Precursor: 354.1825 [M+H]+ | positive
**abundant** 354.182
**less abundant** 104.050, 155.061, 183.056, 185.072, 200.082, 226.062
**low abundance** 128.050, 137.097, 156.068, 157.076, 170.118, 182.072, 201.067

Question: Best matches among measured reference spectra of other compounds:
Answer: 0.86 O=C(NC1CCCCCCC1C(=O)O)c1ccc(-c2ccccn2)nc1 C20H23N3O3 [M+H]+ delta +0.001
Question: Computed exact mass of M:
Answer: 353.1739
Question: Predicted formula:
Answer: C20H23N3O3
Question: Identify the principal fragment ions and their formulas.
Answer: 200.082 C11H10N3O+, 185.072 C11H9N2O+, 183.056 C11H7N2O+, 157.076 C10H9N2+, 156.068 C10H8N2+, 155.061 C10H7N2+
Question: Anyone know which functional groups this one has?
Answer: carboxylic acid; amide; benzene ring; pyrimidine
Question: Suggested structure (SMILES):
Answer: O=C(NC1CCCCCCC1C(=O)O)c1cnc(-c2ccccc2)nc1
Question: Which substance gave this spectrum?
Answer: 2-(2-phenylpyrimidine-5-amido)cyclooctane-1-carboxylic acid
Question: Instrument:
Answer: Bruker timsTOF Pro 2
Question: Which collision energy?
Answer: 20/40/60 eV combined
Question: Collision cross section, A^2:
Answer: 194.5
